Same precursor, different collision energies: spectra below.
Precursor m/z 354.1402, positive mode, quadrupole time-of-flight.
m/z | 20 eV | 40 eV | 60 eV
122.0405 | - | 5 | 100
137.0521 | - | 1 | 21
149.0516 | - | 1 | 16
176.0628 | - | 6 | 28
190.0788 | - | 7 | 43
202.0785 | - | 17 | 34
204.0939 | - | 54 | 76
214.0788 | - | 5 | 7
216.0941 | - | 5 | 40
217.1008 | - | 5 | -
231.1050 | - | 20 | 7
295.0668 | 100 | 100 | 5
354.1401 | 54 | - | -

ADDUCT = [M+H]+
FRAGMENTS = 295.0668 C12H12FN4O2S+; 231.1050 C12H12FN4+; 216.0941 C12H11FN3+; 204.0939 C11H11FN3+; 202.0785 C11H9FN3+; 190.0788 C10H9FN3+; 176.0628 C9H7FN3+
FORMULA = C15H20FN5O2S
SMILES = CCN(C)S(=O)(=O)NC1CCc2nnc(-c3ccc(F)cc3)n2C1
